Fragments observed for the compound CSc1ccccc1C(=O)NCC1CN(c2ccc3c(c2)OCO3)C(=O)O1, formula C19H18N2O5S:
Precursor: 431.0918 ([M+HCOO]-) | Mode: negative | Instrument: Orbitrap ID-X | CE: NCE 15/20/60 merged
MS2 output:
```
x=44.9978 y=20 CHO2-
x=65.9983 y=8 C3NO-
x=68.0140 y=2 C3H2NO-
x=95.0138 y=12
x=107.0376 y=5 C6H5NO-
x=108.0455 y=16 C6H6NO-
x=134.0248 y=7 C7H4NO2-
x=136.0402 y=29 C7H6NO2-
x=149.0067 y=2 C8H5OS-
x=152.0354 y=4 C7H6NO3-
x=162.0379 y=6 C9H8NS-
x=341.0965 y=100 C18H17N2O3S-
x=385.0867 y=5 C19H17N2O5S-
```
